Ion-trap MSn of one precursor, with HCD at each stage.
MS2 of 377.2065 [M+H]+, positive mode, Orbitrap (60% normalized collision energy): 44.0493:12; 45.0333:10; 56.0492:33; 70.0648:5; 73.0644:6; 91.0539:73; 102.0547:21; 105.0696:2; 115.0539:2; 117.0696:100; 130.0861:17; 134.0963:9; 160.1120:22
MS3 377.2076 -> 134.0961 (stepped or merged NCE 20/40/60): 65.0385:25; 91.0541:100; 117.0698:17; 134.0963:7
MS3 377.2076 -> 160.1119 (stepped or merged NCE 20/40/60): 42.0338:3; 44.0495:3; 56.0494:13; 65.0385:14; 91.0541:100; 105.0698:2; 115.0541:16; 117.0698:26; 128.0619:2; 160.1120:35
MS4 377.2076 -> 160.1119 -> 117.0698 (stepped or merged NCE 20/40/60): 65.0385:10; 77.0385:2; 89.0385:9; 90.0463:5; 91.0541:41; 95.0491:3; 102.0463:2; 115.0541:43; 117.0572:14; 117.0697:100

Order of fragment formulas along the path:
C20H29N2O5+ -(C11H17NO5)-> C9H12N+
C20H29N2O5+ -(C9H15NO5)-> C11H14N+ -(C2H5N)-> C9H9+
Formula	C20H28N2O5
Smiles	CCOC(=O)C(CCc1ccccc1)NC(C)C(=O)N1CCCC1C(=O)O
Name	enalapril
